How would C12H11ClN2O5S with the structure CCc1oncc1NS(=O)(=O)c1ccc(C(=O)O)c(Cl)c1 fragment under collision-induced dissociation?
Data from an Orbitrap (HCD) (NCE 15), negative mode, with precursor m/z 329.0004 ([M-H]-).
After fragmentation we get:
139.031 0.02
170.985 0.13
174.962 0.44 C6H4ClO2S-
189.973 0.03 C6H5ClNO2S-
194.037 0.03
218.952 1.00 C7H4ClO4S-
221.048 0.03
249.033 0.09 C11H9N2O3S-
285.010 0.18 C11H10ClN2O3S-
329.000 0.18 C12H10ClN2O5S-
